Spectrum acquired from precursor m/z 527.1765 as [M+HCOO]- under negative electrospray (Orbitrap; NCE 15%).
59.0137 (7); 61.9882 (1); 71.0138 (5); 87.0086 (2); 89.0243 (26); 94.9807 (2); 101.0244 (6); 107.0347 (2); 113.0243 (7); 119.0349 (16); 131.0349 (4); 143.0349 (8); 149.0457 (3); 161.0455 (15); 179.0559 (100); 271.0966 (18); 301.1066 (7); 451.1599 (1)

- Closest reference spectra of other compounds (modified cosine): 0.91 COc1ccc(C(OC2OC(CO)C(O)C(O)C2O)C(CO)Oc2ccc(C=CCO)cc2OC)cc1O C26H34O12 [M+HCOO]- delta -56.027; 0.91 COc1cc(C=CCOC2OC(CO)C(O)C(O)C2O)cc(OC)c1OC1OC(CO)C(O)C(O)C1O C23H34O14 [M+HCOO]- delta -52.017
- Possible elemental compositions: C23H30O11 (-1.1 ppm), C20H33ClF5O3P (+1.4 ppm), C14H24F2N10O7 (-3.0 ppm); 165 CHNOPSFCl formulas within 5 ppm
- State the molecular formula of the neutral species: C23H30O11
- Major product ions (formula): 271.0966 C16H15O4-, 179.0559 C6H11O6-, 161.0455 C6H9O5-, 119.0349 C4H7O4-, 89.0243 C3H5O3-
- How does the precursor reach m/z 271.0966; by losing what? C8H16O9
- Which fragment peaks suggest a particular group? 113.0243 = hexuronic-acid or hexose ring fragment; 59.0137 = acetate or sugar cross-ring ion
- Structural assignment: COc1cc(C(CO)C(OC2OC(CO)C(O)C(O)C2O)c2ccc(O)c(OC)c2)ccc1O
